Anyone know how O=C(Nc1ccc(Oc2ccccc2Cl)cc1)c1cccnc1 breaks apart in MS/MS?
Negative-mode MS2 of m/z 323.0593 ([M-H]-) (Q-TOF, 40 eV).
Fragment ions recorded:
> 134.0250 | 100 (C7H4NO2-)
> 212.0594 | 94 (C12H8N2O2-)
> 78.0349 | 16 (C5H4N-)
> 323.0586 | 8 (C18H12ClN2O2-)
> 106.0298 | 5 (C6H4NO-)
> 126.9964 | 5 (C6H4ClO-)
> 244.0162 | 5 (C13H7ClNO2-)
> 211.0517 | 3 (C12H7N2O2-)
CCS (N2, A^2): 193.8
